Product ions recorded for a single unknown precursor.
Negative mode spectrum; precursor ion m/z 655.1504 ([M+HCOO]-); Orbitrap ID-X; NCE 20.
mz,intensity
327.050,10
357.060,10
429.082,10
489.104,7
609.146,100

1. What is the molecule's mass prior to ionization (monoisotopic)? 610.1534
2. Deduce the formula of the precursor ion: C28H31O18-
3. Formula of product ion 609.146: C27H29O16-
4. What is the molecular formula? C27H30O16
5. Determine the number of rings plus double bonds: 13
6. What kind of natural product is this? Shikimates and Phenylpropanoids / Flavonoids / Flavones
7. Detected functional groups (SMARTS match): phenol; alcohol; glycoside; benzene ring
8. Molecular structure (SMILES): O=c1cc(-c2ccc(O)c(O)c2)oc2c(C3OC(CO)C(O)C(O)C3OC3OC(CO)C(O)C(O)C3O)c(O)cc(O)c12
9. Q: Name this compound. 2''-O-beta-L-galactopyranosylorientin
